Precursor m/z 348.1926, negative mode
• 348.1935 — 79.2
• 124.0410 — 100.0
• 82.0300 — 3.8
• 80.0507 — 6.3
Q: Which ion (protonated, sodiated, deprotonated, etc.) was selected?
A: [M-H]-
Q: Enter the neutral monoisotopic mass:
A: 349.2002
Q: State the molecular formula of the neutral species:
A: C18H27N3O4
Q: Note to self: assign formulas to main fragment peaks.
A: 124.0410 C6H6NO2-, 82.0300 C4H4NO-, 80.0507 C5H6N-
Q: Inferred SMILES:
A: Cc1cc(O)cc(=O)n1CCC(=O)NC1CCCC1N1CCC(O)C1
Q: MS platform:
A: Bruker timsTOF Pro 2
Q: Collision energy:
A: stepped 20/40/60 eV
Q: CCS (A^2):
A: 179.2
